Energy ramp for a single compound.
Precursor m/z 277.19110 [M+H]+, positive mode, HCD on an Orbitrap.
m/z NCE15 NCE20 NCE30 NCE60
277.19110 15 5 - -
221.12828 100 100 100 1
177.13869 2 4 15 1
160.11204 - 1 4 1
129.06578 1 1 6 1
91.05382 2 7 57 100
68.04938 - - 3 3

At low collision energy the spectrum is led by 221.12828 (C12H17N2O2+); at high energy, 91.05382 (C7H7+) takes over.
1. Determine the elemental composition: C16H24N2O2
2. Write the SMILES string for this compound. CC(C)(C)OC(=O)NC1CCN(Cc2ccccc2)C1
